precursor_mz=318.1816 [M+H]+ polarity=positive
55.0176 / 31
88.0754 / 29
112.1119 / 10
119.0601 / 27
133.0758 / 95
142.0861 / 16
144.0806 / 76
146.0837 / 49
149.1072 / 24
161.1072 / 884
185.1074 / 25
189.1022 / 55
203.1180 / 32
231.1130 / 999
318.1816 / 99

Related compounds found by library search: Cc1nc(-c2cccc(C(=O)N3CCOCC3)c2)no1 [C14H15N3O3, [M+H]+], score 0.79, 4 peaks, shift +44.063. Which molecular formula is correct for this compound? C17H23N3O3. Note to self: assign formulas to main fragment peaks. 231.1130 C13H15N2O2+; 203.1180 C12H15N2O+; 189.1022 C11H13N2O+; 161.1072 C10H13N2+; 146.0837 C9H10N2+; 144.0806 C10H10N+; 133.0758 C8H9N2+; 55.0176 C3H3O+. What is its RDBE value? 8. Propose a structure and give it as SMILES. CC1(C)Nc2ccccc2N(CCC(=O)N2CCOCC2)C1=O. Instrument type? Orbitrap ID-X. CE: NCE 20/30/60 merged.
